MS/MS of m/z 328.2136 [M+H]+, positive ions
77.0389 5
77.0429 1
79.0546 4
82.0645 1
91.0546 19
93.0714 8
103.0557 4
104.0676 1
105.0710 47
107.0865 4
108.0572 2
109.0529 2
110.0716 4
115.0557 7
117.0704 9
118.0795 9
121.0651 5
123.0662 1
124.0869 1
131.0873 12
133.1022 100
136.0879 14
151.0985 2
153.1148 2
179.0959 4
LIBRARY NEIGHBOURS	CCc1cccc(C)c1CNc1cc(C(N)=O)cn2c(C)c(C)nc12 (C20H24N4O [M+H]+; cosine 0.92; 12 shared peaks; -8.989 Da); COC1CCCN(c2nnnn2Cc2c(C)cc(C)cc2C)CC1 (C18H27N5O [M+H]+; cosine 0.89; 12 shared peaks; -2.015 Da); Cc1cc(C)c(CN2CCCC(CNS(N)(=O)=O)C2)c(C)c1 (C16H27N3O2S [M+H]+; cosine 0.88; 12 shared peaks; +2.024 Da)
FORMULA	C18H25N5O
SMILES	Cc1cc(C)c(CNC(=O)N2CCC(c3nnc[nH]3)CC2)c(C)c1
INSTRUMENT	Bruker timsTOF Pro 2
COLLISION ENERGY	60 eV
CCS	177.8
